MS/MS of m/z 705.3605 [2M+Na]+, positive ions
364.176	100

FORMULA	C18H23N5O2
INSTRUMENT	Bruker timsTOF Pro 2
COLLISION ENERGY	40 eV
CCS	267.7
